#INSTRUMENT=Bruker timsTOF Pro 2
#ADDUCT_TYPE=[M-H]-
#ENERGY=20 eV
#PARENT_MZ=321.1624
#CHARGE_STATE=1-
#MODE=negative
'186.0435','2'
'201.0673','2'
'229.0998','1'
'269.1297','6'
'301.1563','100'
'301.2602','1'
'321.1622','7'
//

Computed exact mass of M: 322.1693. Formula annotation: C17H23FN2O3. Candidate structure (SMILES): COC1(C)CC(NC(=O)c2ccc(F)c(NC(C)=O)c2)C1(C)C.
